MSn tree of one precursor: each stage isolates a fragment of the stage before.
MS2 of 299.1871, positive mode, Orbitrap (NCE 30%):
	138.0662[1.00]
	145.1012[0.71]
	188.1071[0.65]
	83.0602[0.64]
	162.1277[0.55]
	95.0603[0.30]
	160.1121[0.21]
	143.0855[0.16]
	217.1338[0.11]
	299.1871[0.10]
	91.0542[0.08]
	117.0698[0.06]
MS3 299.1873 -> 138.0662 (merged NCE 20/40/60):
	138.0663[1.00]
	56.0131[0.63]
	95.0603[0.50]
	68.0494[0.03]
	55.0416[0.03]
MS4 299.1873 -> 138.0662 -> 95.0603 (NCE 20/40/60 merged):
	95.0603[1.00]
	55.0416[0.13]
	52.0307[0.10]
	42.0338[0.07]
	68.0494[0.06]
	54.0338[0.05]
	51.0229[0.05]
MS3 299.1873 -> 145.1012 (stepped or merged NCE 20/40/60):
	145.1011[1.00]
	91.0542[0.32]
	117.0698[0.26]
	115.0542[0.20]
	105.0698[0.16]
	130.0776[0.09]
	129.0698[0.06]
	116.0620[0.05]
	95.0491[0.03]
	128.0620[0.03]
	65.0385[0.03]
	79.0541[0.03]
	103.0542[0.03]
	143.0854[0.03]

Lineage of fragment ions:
C17H23N4O+ -(C11H15N)-> C6H8N3O+ -(CHNO)-> C5H7N2+
C17H23N4O+ -(C6H10N4O)-> C11H13+
Anyone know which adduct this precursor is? [M+H]+
What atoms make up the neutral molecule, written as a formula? C17H22N4O
Give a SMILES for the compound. Cn1nccc1CNC(=O)N1CCC(Cc2ccccc2)C1
